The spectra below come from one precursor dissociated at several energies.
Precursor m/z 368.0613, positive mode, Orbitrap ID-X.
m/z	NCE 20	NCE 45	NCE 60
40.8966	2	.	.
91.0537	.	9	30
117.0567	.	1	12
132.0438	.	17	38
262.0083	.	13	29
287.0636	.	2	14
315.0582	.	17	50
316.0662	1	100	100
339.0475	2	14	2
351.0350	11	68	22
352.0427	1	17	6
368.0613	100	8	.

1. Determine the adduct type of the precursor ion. [M+H]+
2. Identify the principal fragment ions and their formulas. 352.0427 C19H13ClN2OS+; 351.0350 C19H12ClN2OS+; 315.0582 C19H11N2OS+; 287.0636 C18H11N2S+; 91.0537 C7H7+
3. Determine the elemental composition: C19H14ClN3OS
4. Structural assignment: Nn1c(Cc2ccccc2)nc2scc(-c3ccc(Cl)cc3)c2c1=O
